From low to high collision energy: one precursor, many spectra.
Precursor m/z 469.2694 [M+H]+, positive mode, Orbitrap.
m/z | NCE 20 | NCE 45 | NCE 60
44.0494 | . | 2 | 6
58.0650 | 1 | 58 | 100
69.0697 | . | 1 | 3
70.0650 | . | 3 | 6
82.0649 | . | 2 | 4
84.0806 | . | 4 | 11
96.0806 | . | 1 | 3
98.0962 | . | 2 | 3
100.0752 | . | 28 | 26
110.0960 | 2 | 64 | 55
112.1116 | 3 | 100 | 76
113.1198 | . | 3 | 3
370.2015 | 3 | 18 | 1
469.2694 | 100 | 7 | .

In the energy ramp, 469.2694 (C27H37N2O5+) starts as the base peak and 58.0650 (C3H8N+) ends as it.
Fragments: 370.2015 C22H28NO4+, 112.1116 C7H14N+, 110.0960 C7H12N+, 100.0752 C5H10NO+, 84.0806 C5H10N+, 58.0650 C3H8N+
Formula: C27H36N2O5
Smiles: CCC(=O)N1CCOc2c(cc(-c3ccc(OC)c(OC)c3)cc2OCC2CCCN(C)C2)C1
Name: I-CBP112
